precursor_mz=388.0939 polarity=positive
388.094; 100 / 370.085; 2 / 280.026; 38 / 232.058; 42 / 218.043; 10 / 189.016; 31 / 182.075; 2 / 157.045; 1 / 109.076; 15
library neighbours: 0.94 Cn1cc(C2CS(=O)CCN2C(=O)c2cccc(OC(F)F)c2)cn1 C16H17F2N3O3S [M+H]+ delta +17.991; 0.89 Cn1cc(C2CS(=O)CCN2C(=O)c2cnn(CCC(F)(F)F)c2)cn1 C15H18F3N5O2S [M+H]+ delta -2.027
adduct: [M+H]+
formula: C16H16F3N3O3S
fragments: 280.026 C10H9F3NO3S+; 232.058 C10H9F3NO2+; 109.076 C6H9N2+
groups: amide; benzene ring; pyrazole; aryl fluoride
smiles: Cn1cc(C2CS(=O)CCN2C(=O)c2ccc(OC(F)F)c(F)c2)cn1
instrument: Bruker timsTOF Pro 2
collision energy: 20 eV
ccs: 191.4
